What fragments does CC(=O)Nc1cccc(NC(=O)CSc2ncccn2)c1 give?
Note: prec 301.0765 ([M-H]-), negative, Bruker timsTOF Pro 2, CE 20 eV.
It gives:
peakList = {
    95.025: 30,
    111.002: 54,
    125.018: 27,
    164.018: 57,
    166.033: 37,
    175.051: 28,
    185.083: 25,
    206.027: 27,
    227.094: 999,
    301.076: 80
}
CCS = 177.7
